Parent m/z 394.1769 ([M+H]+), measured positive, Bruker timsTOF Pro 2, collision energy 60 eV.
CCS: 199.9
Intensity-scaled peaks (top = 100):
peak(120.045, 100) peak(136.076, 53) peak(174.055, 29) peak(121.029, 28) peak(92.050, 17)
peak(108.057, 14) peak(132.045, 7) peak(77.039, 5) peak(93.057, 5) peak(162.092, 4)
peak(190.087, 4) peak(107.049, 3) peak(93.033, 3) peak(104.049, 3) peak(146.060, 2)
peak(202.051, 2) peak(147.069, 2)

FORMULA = C22H23N3O4
SMILES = COc1cccc(N2CC(C(=O)Nc3ccc(C(=O)NC4CC4)cc3)CC2=O)c1
